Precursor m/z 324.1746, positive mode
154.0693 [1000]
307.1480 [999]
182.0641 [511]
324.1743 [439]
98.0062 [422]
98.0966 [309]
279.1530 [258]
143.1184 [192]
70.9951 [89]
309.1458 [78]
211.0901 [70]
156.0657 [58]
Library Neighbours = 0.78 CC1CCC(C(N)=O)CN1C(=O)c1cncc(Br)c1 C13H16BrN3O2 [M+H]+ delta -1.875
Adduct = [M+H]+
Formula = C16H25N3O2S
Fragments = 307.1480 C16H23N2O2S+, 182.0641 C9H12NOS+, 154.0693 C8H12NS+, 98.0966 C6H12N+, 98.0062 C4H4NS+
Smiles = CC(C)(C)c1nc(CC(=O)N(CC(N)=O)C2CCCC2)cs1
Instrument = Bruker timsTOF Pro 2
Collision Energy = 20/40/60 eV combined
Ccs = 176.3
